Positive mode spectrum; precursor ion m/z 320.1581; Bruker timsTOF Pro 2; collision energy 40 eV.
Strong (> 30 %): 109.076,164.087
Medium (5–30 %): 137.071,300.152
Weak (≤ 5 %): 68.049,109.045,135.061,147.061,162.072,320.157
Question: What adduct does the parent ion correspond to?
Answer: [M+H]+
Question: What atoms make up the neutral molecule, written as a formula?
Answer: C17H19F2N3O
Question: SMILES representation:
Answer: Cc1n[nH]c(C)c1CC(=O)N1CCC(F)(c2ccccc2F)C1
